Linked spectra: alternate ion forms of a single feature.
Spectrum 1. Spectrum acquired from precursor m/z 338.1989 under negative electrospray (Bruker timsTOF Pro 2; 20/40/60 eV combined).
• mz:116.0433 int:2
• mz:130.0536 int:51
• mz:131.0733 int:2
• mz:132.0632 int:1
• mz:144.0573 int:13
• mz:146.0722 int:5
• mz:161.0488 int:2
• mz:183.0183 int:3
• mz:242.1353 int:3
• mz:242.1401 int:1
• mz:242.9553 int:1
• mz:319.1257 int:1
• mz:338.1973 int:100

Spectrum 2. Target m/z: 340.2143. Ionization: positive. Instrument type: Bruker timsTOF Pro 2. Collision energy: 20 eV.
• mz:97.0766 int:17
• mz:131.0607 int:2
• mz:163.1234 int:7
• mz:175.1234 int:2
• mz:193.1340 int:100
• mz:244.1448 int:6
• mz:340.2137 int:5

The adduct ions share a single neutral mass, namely 339.2062 from 338.1989 as [M-H]-, 339.2070 from 340.2143 as [M+H]+.
FORMULA: C19H25N5O
FRAGMENTS: from the [M-H]- precursor, 146.0722 C8H8N3-; 144.0573 C8H6N3-; 130.0536 C8H6N2-
SMILES: CCn1ccnc1C(NCc1ccc2cn[nH]c2c1)C1CCOCC1
